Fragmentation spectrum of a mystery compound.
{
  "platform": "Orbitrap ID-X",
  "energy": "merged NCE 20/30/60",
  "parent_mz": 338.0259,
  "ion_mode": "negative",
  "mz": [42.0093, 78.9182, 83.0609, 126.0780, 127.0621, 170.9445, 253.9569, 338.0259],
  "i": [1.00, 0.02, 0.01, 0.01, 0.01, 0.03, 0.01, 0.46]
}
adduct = [M-H]-
formula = C12H14BrN5O2
groups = amide; benzene ring; aryl bromide
smiles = CCCn1nnnc1NC(=O)COc1ccc(Br)cc1
name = 2-(4-bromophenoxy)-N-(1-propyl-1H-tetraazol-5-yl)acetamide
